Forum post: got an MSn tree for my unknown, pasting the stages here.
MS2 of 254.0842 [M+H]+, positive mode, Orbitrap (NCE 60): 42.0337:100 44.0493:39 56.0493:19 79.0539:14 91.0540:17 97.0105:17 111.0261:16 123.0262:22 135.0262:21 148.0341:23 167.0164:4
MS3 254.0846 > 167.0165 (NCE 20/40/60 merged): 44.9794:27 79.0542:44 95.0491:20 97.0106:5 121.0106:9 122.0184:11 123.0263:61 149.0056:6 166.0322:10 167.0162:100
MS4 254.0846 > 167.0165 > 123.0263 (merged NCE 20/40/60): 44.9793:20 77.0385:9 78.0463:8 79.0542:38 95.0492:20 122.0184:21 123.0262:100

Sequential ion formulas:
C12H16NO3S+ -(C4H9NO)-> C8H7O2S+ -(CO2)-> C7H7S+
- Which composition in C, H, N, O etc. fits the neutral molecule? C12H15NO3S
- Compound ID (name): 4',5'-dihydrospiro[piperidine-4,7'-thieno[2,3-c]pyran]-2'-carboxylic acid
- Molecular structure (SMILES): O=C(O)c1cc2c(s1)C1(CCNCC1)OCC2
